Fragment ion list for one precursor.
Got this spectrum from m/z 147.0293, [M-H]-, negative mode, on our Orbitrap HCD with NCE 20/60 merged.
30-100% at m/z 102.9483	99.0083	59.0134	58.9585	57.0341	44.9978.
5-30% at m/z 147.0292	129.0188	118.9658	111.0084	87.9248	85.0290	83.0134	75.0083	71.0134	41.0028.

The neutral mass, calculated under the [M-H]- assumption, is 147.0293 + 1.0073 = 148.0366 Da.
Exactly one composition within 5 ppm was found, C5H8O5, at -4.0 ppm and RDBE 2.
Main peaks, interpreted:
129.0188 C5H5O4-, loss of water (H2O)
99.0083 C4H3O3-, loss of CH4O2
75.0083 C2H3O3-, loss of C3H4O2
71.0134 C3H3O2-, loss of C2H4O3
59.0134 C2H3O2-, loss of C3H4O3; acetate or sugar cross-ring ion
57.0341 C3H5O-, loss of C2H2O4
44.9978 CHO2-, loss of C4H6O3
Substructures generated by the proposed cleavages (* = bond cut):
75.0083 *OC(=O)C(*)O
Assigned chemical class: Carbohydrates and carbohydrate conjugates
Has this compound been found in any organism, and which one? Austrocedrus chilensis
Identification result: D-Ribono-1,4-lactone (C5H8O5) with SMILES OC1C(=O)OC(CO)C1O.
